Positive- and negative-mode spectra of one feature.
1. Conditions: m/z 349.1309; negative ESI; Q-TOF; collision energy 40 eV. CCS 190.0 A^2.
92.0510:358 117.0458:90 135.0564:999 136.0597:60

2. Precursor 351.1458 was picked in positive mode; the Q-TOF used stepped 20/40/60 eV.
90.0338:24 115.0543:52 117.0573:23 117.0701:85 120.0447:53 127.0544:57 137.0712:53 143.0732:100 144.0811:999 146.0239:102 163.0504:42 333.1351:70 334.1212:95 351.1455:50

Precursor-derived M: 350.1382 from 349.1309 as [M-H]-, 350.1385 from 351.1458 as [M+H]+.
Question: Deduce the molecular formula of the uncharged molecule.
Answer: C19H18N4O3
Question: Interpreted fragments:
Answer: from the [M+H]+ precursor, 334.1212 C19H16N3O3+, 333.1351 C19H17N4O2+, 146.0239 C8H4NO2+, 144.0811 C10H10N+, 143.0732 C10H9N+
Question: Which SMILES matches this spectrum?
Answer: O=C(NCCc1c[nH]c2ccccc12)C(=O)Nc1ccc(C(N)=O)cc1
